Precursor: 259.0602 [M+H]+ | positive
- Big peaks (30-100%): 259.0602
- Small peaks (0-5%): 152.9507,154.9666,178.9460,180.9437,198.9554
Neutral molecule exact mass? 258.0528. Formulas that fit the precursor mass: C10H6F4N4 (+0.2 ppm), C14H10O5 (+0.4 ppm), C7H7F5N4O (-4.2 ppm); 17 CHNOPSFCl formulas within 5 ppm. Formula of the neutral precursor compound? C14H10O5. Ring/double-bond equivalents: 10. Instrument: Orbitrap ID-X. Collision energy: NCE 20%.
